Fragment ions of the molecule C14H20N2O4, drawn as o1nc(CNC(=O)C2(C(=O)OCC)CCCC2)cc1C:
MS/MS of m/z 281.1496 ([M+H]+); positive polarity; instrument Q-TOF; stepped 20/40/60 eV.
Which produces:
MAJOR, >30%: 67.055 [C5H7+] 95.050 [C6H7O+] 96.045 [C5H6NO+] 113.070 [C5H9N2O+] 139.051 [C6H7N2O2+] 141.091 [C8H13O2+] 235.108 [C12H15N2O3+]
MODERATE, 5-30%: 169.086 [C9H13O3+] 189.103 [C11H13N2O+] 191.118 [C11H15N2O+] 207.113 [C11H15N2O2+] 263.140 [C14H19N2O3+] 281.150 [C14H21N2O4+]
MINOR, <5%: 65.039 [C5H5+] 98.061 [C5H8NO+]
